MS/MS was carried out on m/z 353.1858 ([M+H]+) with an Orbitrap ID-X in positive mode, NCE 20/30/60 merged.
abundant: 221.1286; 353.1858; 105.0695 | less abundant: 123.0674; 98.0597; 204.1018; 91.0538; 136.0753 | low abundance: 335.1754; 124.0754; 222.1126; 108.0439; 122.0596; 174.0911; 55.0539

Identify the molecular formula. C21H24N2O3. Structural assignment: COc1ccc(N2CC(CNC(=O)CCc3ccccc3)CC2=O)cc1.
